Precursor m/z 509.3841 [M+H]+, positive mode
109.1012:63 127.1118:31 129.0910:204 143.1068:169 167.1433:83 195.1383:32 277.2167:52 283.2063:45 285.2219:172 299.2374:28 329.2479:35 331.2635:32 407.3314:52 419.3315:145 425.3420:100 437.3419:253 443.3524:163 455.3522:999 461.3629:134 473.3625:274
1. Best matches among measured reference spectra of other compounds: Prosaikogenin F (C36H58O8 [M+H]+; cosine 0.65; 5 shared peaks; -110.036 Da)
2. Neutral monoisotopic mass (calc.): 508.3764
3. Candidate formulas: C23H52N6O4S (-0.5 ppm), C30H52O6 (+0.9 ppm), C25H53ClN4O4 (+2.5 ppm), C28H49FN4O3 (-4.0 ppm); 26 CHNOPSFCl formulas within 5 ppm
4. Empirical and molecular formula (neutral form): C30H52O6
5. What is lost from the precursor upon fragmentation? H4O2 (two waters) to 473.3625
6. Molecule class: Triterpenoids
7. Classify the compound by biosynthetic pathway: Terpenoids / Triterpenoids / Lanostane, Tirucallane and Euphane triterpenoids
8. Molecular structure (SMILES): CC(C)(O)C(O)CCC(CO)C1CCC2(C)C3=C(CC(O)C12C)C1(C)CC(O)C(O)C(C)(C)C1CC3
9. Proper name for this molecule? Fasciculol C
10. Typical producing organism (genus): Psilocybe
11. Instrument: Orbitrap ID-X
12. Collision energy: NCE 15
